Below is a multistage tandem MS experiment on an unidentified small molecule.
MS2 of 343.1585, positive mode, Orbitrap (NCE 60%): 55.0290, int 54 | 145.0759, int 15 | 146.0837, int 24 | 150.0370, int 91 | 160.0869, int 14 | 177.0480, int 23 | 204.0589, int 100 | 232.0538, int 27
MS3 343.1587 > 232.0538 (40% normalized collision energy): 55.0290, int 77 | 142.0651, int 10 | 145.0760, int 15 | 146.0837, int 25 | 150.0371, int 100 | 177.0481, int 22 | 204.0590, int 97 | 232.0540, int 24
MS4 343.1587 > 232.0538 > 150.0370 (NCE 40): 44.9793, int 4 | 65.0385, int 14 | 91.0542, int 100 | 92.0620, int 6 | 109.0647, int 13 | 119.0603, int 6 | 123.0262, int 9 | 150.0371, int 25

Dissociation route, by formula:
C18H23N4OS+ -(C7H13N)-> C11H10N3OS+ -(C3H2N2O)-> C8H8NS+
1. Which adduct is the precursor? [M+H]+
2. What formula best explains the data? C18H22N4OS
3. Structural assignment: Cc1ccc(-n2cnnc2SCC(=O)N2CCC(C3CC3)C2)cc1
